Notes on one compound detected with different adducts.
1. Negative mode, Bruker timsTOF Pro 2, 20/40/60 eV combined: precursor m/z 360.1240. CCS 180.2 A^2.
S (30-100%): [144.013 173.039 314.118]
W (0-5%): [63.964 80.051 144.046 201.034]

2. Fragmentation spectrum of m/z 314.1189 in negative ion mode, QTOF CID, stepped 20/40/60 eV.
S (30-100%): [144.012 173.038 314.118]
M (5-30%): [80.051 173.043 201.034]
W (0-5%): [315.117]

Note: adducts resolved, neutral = 315.1258 from 360.1240 as [M+HCOO]-, 315.1262 from 314.1189 as [M-H]-.
1. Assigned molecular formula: C13H21N3O4S
2. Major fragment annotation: from the [M-H]- precursor, 201.034 C7H9N2O3S-, 173.038 C6H9N2O2S-, 144.012 C5H6NO2S-, 80.051 C5H6N-
3. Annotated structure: CNC(=O)c1cc(S(=O)(=O)N(C)C2(CO)CCC2)cn1C
